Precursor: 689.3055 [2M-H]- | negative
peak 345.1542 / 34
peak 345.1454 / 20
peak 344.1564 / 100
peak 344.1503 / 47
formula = C19H23NO5
precursor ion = C38H45N2O10-
fragments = 344.1503 C19H22NO5-
instrument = Bruker timsTOF Pro 2
collision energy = 40 eV
ccs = 256.4
